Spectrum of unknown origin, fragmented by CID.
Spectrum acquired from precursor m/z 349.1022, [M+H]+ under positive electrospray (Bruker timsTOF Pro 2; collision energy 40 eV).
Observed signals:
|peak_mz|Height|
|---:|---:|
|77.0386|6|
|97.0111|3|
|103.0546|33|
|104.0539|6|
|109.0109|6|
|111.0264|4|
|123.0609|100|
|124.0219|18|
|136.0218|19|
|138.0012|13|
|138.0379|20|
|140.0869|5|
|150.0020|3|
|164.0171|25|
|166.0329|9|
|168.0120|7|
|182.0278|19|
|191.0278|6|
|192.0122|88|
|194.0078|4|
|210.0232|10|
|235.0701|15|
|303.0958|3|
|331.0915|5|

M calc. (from [M+H]+): 349.1022 - 1.0073 = 348.0949 Da
Note: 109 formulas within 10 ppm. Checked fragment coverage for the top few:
C10H17FN8OS2 -0.4 ppm, 100%
C10H17N6O6P +0.6 ppm, 95%
C17H17FN2O3S +1.5 ppm, 100%
C14H18F2N2O4S -1.8 ppm, 100%
C12H12F4N6O2 -2.5 ppm, 96%
While C17H17FN2O3S and C10H17FN8OS2 explain an equal share of the peaks, the assignment goes to C17H17FN2O3S (+1.5 ppm, RDBE 10).
Working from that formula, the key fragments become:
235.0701 C12H12FN2S+, loss of C5H6O3
136.0218 C7H6NS+, loss of C10H12FNO3
124.0219 C6H6NS+, loss of C11H12FNO3
123.0609 C8H8F+, loss of C9H10N2O3S
103.0546 C8H7+, loss of C9H11FN2O3S
Structural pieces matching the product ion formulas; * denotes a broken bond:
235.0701 *C(c1cscn1)N(*)CCc1ccccc1F
123.0609 *CCc1ccccc1F
103.0546 *CCc1ccccc1*
These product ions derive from O=C(O)C1CCC(=O)N(CCc2ccccc2F)C1c1cscn1, molecular formula C17H17FN2O3S.
